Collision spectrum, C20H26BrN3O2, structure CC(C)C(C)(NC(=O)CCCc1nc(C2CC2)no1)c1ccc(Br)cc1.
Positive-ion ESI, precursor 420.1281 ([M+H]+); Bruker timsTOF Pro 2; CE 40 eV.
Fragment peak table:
[104.063,104]
[168.965,1000]
[179.082,150]
[182.981,655]
[225.028,139]
Ion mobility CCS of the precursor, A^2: 191.3
